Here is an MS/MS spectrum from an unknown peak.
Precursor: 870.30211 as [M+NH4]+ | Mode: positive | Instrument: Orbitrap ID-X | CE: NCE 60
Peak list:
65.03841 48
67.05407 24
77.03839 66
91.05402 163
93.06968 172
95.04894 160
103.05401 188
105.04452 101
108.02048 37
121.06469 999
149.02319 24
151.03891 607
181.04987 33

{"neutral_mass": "852.2688", "precursor_ion": "C39H52NO21+", "fragments": "151.03891 C8H7O3+, 121.06469 C8H9O+, 103.05401 C8H7+", "diagnostic_ions": "91.05402 = benzyl/tropylium, 77.03839 = phenyl", "formula": "C39H48O21", "rdbe": "16", "class": "Tannins / Hydrolyzable tannins", "groups": "ester, phenol, alcohol, methoxy, glycoside, benzene ring", "smiles": "COC(=O)C1=COC(OC2OC(CO)C(O)C(O)C2O)C(=CCOC(=O)c2ccc(OC3OC(CO)C(O)C(O)C3O)c(OC)c2)C1CC(=O)OCCc1ccc(O)cc1"}
